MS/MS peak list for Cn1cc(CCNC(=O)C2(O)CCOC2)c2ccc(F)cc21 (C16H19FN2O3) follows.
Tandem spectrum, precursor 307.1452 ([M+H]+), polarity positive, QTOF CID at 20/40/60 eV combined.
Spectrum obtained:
+++ (above 30% of base peak): m/z 161.064 [C10H8FN+], 176.088 [C11H11FN+]
++ (5-30%): m/z 135.055
+ (below 5%): m/z 109.045 [C7H6F+], 115.055 [C9H7+], 133.046 [C9H6F+], 134.052, 160.057 [C10H7FN+], 175.080 [C11H10FN+], 307.146 [C16H20FN2O3+]
